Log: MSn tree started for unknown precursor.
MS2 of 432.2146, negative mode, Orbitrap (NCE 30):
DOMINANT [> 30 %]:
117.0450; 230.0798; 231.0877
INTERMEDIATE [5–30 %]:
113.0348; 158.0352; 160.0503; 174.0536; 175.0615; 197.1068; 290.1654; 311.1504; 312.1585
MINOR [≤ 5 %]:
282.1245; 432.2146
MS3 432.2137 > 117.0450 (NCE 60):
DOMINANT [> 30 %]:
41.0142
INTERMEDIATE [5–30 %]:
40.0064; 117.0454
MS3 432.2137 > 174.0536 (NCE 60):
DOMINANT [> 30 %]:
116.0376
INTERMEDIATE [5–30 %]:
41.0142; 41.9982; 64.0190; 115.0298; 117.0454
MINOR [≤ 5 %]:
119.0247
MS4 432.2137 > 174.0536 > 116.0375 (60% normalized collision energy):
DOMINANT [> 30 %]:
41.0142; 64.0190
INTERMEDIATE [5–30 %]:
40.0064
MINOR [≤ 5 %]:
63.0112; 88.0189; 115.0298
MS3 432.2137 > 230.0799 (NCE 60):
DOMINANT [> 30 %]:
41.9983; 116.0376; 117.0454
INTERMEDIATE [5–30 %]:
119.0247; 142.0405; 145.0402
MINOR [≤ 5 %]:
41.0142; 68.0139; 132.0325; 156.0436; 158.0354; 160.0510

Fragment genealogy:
C23H26N7O2- -(C16H21N5O2)-> C7H5N2-
What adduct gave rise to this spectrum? [M-H]-. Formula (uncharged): C23H27N7O2. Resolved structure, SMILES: CCC(=O)NNC(=O)c1ccc(-n2nnnc2C2(Nc3ccccc3)CCCCC2)cc1. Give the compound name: 4-[5-(1-anilinocyclohexyl)tetrazol-1-yl]-N'-propanoylbenzohydrazide.
